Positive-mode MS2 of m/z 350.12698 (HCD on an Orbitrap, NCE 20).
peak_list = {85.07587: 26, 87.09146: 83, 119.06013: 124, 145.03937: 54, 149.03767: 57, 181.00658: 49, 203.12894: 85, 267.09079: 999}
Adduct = [M+H]+
Neutral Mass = 349.1209
Formula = C15H19N5O3S
Fragments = 267.09079 C11H15N4O2S+; 181.00658 C7H5N2O2S+; 149.03767 C4H9N2O2S+; 119.06013 C7H7N2+; 87.09146 C4H11N2+
Smiles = C=CCNC(=O)N1CCN(S(=O)(=O)c2c[nH]c3ncccc23)CC1
